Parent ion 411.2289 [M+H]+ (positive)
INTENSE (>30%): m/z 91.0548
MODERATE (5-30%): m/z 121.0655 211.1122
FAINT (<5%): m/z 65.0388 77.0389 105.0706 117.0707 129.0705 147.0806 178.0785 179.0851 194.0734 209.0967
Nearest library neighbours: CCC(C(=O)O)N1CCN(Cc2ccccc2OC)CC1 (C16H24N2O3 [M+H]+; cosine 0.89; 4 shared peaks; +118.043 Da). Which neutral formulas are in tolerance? C24H30N2O4 (+2.6 ppm), C14H29ClF2N10 (-4.1 ppm), C19H36F2N2OS2 (-5.1 ppm); 81 CHNOPSFCl formulas within 10 ppm. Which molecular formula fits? C24H30N2O4. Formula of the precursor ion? C24H31N2O4+. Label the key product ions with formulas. 211.1122 C15H15O+; 121.0655 C8H9O+; 91.0548 C7H7+. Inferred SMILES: COc1ccc(C2CCCCCN2C(=O)C(C)NC(=O)OCc2ccccc2)cc1. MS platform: Bruker timsTOF Pro 2. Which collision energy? 60 eV. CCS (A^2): 200.7.
